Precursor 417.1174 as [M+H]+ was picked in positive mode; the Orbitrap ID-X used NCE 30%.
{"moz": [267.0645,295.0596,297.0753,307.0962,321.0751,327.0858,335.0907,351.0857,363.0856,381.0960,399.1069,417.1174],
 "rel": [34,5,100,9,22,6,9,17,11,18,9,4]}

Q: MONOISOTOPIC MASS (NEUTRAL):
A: 416.1107
Q: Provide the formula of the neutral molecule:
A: C21H20O9
Q: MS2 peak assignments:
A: 399.1069 C21H19O8+, 381.0960 C21H17O7+, 363.0856 C21H15O6+, 351.0857 C20H15O6+, 335.0907 C20H15O5+, 321.0751 C19H13O5+, 297.0753 C17H13O5+, 267.0645 C16H11O4+
Q: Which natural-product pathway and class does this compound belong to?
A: Shikimates and Phenylpropanoids; Isoflavonoids
Q: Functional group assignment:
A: phenol; alcohol; benzene ring
Q: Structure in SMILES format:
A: O=c1c(-c2ccc(O)cc2)coc2c(C3OC(CO)C(O)C(O)C3O)c(O)ccc12
Q: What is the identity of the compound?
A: Puerarin
Q: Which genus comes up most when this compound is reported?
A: Pueraria
